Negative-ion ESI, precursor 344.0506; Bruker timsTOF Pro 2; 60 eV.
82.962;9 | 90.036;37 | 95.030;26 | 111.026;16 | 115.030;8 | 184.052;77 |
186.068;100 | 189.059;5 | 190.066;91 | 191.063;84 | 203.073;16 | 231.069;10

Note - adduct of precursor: [M-H]-. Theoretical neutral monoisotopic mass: 345.0583. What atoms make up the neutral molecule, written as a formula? C16H12FN3O3S. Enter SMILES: n1[nH]c(=O)ccc1-c1cccc(NS(=O)(=O)c2ccccc2F)c1.
